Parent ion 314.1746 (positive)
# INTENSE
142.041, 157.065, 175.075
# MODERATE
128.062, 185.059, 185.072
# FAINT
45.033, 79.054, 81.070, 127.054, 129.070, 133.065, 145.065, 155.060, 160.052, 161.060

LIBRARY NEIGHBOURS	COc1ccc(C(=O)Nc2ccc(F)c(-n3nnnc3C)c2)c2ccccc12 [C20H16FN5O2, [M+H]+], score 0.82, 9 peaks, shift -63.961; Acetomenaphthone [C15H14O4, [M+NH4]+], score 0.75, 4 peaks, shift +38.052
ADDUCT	[M+H]+
FORMULA	C19H23NO3
FRAGMENTS	185.059 C12H9O2+, 157.065 C11H9O+, 142.041 C10H6O+, 128.062 C10H8+
SMILES	COc1ccc2ccc(C(=O)N3CCC(COC)CC3)cc2c1
INSTRUMENT	Orbitrap ID-X
COLLISION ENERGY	60% (normalized)
